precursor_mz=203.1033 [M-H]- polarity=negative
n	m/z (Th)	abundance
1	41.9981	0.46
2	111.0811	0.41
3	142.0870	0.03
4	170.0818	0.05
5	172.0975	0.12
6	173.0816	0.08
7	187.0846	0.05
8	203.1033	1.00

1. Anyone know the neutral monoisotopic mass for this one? 204.1110
2. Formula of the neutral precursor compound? C8H16N2O4
3. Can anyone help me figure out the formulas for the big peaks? 187.0846 C8H13NO4-, 172.0975 C8H14NO3-, 170.0818 C8H12NO3-, 142.0870 C7H12NO2-, 111.0811 C7H11O-, 41.9981 CNO-
4. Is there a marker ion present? 41.9981 = cyanate
5. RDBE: 2
6. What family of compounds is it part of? Organic acids and derivatives > Carboxylic acids and derivatives > Carboxylic acid derivatives
7. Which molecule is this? Suberohydroxamic acid
8. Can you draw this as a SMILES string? O=C(CCCCCCC(=O)NO)NO
9. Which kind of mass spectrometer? Orbitrap ID-X
10. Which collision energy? 15% (normalized)
